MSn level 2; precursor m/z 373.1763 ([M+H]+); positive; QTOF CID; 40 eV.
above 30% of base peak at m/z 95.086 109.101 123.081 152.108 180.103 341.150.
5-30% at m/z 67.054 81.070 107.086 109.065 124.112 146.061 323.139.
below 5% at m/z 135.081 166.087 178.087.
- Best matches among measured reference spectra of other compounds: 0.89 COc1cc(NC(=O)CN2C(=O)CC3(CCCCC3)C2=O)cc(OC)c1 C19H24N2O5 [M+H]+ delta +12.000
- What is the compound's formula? C20H24N2O5
- SMILES: COC(=O)c1ccc(C)c(NC(=O)CN2C(=O)CC3(CCCCC3)C2=O)c1
